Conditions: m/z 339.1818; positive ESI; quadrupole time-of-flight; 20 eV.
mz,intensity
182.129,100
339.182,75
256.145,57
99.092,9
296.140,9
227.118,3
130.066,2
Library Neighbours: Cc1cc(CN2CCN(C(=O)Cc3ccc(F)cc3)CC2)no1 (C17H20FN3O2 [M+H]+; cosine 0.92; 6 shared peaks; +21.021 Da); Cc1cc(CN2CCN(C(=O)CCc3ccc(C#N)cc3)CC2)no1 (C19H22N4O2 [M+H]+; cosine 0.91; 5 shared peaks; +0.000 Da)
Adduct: [M+H]+
Formula: C19H22N4O2
Fragments: 296.140 C17H18N3O2+, 256.145 C15H18N3O+, 227.118 C14H15N2O+, 182.129 C9H16N3O+, 99.092 C5H11N2+
Smiles: Cc1cc(CN2CCN(C(=O)CCc3ccc(C#N)cc3)CC2)on1
